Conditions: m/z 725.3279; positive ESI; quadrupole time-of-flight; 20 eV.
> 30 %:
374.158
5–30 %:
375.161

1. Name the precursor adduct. [2M+Na]+
2. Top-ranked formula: C19H21N5O2
3. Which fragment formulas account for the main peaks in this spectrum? 374.158 C19H21N5NaO2+
